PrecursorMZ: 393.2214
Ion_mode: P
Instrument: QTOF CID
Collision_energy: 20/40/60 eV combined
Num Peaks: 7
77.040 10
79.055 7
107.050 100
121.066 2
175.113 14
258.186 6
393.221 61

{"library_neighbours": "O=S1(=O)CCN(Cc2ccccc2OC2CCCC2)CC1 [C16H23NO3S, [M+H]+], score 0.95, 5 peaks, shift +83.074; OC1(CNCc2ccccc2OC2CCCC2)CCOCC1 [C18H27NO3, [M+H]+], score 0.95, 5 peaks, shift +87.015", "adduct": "[M+H]+", "candidate_formulas": "C21H32N2O3S (+1.9 ppm), C18H34Cl2N4O (+8.0 ppm), C19H31F3N2OS (+8.2 ppm), C10H30ClFN10O3 (-8.6 ppm); 61 CHNOPSFCl formulas within 10 ppm", "formula": "C21H32N2O3S", "fragments": "175.113 C12H15O+; 107.050 C7H7O+; 77.040 C6H5+", "diagnostic_ions": "77.040 = phenyl", "smiles": "C1(N2CCS(=O)(=O)CC2)CCN(Cc2ccccc2OC2CCCC2)CC1", "name": "4-(1-{[2-(cyclopentyloxy)phenyl]methyl}piperidin-4-yl)-1lambda6-thiomorpholine-1,1-dione"}
